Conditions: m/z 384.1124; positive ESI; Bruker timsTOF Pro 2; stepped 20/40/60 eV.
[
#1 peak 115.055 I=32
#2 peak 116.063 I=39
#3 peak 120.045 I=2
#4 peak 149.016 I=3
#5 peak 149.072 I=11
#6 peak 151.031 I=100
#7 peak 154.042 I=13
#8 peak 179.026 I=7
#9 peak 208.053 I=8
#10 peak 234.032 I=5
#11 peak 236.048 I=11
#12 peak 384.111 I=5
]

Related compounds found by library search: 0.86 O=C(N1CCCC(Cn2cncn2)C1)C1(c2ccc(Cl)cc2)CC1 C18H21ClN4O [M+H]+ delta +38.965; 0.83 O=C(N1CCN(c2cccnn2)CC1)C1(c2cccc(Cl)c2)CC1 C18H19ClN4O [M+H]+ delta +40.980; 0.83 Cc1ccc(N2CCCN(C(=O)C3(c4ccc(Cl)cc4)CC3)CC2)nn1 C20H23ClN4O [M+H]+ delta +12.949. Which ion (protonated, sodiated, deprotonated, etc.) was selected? [M+H]+. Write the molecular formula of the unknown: C20H18ClN3O3. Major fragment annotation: 208.053 C11H11ClNO+; 179.026 C10H8ClO+; 154.042 C8H9ClN+; 151.031 C9H8Cl+; 149.072 C8H9N2O+; 149.016 C9H6Cl+; 116.063 C9H8+; 115.055 C9H7+. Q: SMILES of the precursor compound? COc1ccccc1-c1noc(C2CC(=O)N(C)C2c2cccc(Cl)c2)n1.
